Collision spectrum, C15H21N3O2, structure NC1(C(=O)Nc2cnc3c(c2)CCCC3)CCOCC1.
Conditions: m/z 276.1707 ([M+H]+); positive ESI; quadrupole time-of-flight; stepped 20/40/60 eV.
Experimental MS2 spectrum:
30-100%: 175.0873 [C10H11N2O+], 229.1344 [C14H17N2O+], 259.1453 [C15H19N2O2+], 276.1716 [C15H22N3O2+]
5-30%: 149.1080 [C9H13N2+], 201.1394 [C13H17N2+], 231.1501 [C14H19N2O+]
Ion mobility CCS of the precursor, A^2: 170.4
